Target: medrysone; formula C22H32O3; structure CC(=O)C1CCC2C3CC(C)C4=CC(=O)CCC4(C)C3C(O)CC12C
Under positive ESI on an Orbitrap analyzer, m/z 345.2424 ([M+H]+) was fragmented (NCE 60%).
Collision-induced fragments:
43.018 65 C2H3O+
67.054 13 C5H7+
79.054 16 C6H7+
83.049 15 C5H7O+
91.054 19 C7H7+
93.070 18 C7H9+
95.085 17 C7H11+
97.064 100 C6H9O+
105.070 33 C8H9+
107.085 19 C8H11+
119.085 22 C9H11+
123.080 18 C8H11O+
131.085 12 C10H11+
133.101 13 C10H13+
135.080 20 C9H11O+
137.096 24 C9H13O+
145.101 15 C11H13+
